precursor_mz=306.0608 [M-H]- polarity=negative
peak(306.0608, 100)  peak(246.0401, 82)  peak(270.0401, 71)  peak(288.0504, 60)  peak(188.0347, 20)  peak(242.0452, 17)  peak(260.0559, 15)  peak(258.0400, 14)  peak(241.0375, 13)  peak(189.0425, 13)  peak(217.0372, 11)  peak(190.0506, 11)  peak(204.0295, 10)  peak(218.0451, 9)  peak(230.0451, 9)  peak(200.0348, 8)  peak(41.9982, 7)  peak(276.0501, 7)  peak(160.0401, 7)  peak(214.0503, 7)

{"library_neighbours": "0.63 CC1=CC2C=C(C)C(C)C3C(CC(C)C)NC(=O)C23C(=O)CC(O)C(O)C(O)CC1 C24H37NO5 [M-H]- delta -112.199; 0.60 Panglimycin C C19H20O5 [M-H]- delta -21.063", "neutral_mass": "307.0692", "candidate_formulas": "C7H16ClF2N5O2S (-0.2 ppm), C9H13F4NO6 (+0.6 ppm), C13H16F3NS2 (+1.5 ppm), C10H17F4NOS2 (-2.3 ppm), C14H13NO7 (-3.7 ppm); 27 CHNOPSFCl formulas within 5 ppm", "formula": "C14H13NO7", "neutral_losses": "H2O (water) to 288.0504; H4O2 (two waters) to 270.0401", "class": "Quinolines and derivatives / Benzoquinolines", "np_class": "Alkaloids; Tyrosine alkaloids", "groups": "lactam, phenol, alcohol, benzene ring", "smiles": "O=C1NC2C(=CC(O)C(O)C2O)c2cc3c(c(O)c21)OCO3", "name": "Narciclasine", "main_family": "Amaryllidaceae", "instrument": "Orbitrap ID-X", "collision_energy": "merged NCE 20/30/60"}
